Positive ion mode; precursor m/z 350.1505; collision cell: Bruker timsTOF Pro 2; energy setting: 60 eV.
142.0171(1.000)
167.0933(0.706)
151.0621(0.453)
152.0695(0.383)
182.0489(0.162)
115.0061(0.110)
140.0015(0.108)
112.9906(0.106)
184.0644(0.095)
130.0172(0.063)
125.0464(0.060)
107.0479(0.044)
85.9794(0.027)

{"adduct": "[M+H]+", "formula": "C15H20ClN7O", "groups": "amide; pyrrolidine; pyrimidine; aryl chloride", "smiles": "n1c(N2CCCC2)ncc(Cl)c1C(=O)Nc1nc(C(C)C)nn1C"}
